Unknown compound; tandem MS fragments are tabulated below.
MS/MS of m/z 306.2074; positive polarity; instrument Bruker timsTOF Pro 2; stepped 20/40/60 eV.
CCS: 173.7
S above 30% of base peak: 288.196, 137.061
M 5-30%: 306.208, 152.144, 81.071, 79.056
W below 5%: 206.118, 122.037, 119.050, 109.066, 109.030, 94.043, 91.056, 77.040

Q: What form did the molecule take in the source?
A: [M+H]+
Q: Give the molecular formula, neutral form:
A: C18H27NO3
Q: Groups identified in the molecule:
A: amide, alcohol, pyrrolidine, furan
Q: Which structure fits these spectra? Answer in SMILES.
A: CC(C)c1occc1C(=O)N1CCCC1C1CCCCC1O
